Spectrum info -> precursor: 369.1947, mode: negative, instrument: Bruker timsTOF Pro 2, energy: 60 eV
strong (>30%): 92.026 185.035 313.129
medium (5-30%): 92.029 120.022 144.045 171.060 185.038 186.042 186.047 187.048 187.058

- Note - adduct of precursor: [M-H]-
- Formula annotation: C20H26N4O3
- Which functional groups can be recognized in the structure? amide, tertiary amine, benzene ring, morpholine, pyrazole
- What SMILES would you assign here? O=C(Nc1cnn(CCN2CCOCC2)c1)c1ccc(OCC2CC2)cc1
